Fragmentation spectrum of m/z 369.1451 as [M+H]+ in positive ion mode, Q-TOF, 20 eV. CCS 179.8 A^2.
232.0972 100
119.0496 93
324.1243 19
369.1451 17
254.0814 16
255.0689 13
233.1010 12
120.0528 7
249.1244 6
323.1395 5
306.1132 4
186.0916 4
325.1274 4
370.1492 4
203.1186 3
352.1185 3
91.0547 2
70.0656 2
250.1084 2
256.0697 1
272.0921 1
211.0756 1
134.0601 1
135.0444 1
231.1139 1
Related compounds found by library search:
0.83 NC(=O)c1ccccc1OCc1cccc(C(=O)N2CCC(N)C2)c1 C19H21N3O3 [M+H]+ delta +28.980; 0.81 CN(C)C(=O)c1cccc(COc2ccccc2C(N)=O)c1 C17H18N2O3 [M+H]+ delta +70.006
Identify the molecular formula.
C20H20N2O5
Q: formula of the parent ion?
C20H21N2O5+
What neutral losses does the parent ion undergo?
CH3NO (formamide (or NH3 + CO)) to 324.1243, CH2O2 (formic acid (or H2O + CO)) to 323.1395
List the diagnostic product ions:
91.0547 = benzyl/tropylium
Degree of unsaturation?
12
Connectivity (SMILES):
NC(=O)c1ccccc1OCc1cccc(C(=O)N2CCCC2C(=O)O)c1
